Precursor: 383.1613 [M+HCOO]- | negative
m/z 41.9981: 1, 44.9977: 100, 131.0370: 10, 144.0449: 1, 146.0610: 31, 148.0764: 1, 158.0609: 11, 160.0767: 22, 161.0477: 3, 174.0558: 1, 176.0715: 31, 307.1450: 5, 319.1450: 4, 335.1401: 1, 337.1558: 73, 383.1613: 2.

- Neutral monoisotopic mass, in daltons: 338.1630
- What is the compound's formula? C20H22N2O3
- Which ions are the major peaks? 337.1558 C20H21N2O3-; 176.0715 C10H10NO2-; 146.0610 C9H8NO-
- What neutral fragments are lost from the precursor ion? CH2O2 (formic acid from the adduct) to 337.1558
- Groups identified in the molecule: amide; benzene ring
- Output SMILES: c1ccc(C(=O)NCCc2cccc(C(=O)NC)c2)c2c1COCC2
- MS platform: Orbitrap ID-X, MSn scans merged into one pseudo-MS2
- Which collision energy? NCE 15/20/40/60 merged
